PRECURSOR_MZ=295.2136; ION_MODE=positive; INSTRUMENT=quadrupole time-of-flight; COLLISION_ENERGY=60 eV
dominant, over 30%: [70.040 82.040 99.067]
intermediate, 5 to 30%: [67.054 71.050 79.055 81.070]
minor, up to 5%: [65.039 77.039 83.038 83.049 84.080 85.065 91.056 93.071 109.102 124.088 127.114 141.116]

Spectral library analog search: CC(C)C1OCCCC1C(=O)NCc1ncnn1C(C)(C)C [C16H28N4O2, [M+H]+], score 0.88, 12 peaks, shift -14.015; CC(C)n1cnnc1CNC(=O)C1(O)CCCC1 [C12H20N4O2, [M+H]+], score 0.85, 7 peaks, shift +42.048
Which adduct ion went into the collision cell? [M+H]+
Neutral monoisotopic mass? 294.2056
So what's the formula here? C15H26N4O2
Can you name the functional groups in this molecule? amide
Structure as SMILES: CC(C)C1OCCCC1C(=O)NCc1nncn1C(C)C
